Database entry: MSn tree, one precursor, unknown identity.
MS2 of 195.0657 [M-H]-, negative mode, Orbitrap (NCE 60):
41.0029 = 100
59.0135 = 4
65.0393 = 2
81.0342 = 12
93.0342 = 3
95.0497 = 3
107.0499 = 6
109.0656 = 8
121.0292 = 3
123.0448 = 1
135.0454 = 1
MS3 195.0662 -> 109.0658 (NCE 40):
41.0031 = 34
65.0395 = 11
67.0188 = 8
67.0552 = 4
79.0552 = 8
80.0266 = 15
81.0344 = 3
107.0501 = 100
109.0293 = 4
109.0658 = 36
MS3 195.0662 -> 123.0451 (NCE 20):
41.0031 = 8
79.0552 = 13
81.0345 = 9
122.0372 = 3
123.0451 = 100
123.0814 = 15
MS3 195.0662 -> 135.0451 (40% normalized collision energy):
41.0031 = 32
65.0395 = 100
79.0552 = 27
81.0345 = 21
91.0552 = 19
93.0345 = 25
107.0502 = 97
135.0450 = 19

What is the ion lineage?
C10H11O4- -(C3H2O3)-> C7H9O-
C10H11O4- -(C3H4O2)-> C7H7O2-
C10H11O4- -(C2H4O2)-> C8H7O2-
Top-ranked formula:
C10H12O4
What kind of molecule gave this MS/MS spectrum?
Pyrans / Pyranones and derivatives
Identify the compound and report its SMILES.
Cc1oc(=O)ccc1CCCC(=O)O
